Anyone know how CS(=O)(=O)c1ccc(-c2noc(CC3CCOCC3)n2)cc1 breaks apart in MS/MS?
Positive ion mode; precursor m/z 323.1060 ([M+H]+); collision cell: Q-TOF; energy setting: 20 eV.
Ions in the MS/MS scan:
strong (>30%): 83.050 [C5H7O+] 323.106 [C15H19N2O4S+]
medium (5-30%): 81.071 [C6H9+] 127.076 197.038 [C8H9N2O2S+]
weak (<5%): 85.066 [C5H9O+] 109.066 223.018 [C9H7N2O3S+] 226.111 305.097 [C15H17N2O3S+]
